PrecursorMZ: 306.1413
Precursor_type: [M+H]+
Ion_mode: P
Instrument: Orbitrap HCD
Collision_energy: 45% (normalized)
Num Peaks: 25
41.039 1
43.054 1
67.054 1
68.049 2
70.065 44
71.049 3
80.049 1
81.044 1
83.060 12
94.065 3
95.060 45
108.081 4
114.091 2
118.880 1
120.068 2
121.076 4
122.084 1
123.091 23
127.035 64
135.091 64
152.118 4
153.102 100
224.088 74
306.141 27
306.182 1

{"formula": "C16H17F2N3O", "smiles": "Cc1cnn(CC2CN(C(=O)Cc3ccc(F)cc3F)C2)c1"}
